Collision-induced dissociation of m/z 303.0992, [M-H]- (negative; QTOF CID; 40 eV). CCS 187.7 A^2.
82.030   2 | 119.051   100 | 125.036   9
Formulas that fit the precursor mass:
C15H16N2O5 (+1.8 ppm), C16H12N6O (-2.6 ppm), C10H17ClN6O3 (+4.6 ppm); 49 CHNOPSFCl formulas within 10 ppm
Chemical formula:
C15H16N2O5
Key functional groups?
carboxylic acid, amide, benzene ring
Name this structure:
2-(4-{1-[(5-methyl-1,3-oxazol-4-yl)formamido]ethyl}phenoxy)acetic acid
Structure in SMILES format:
Cc1ocnc1C(=O)NC(C)c1ccc(OCC(=O)O)cc1
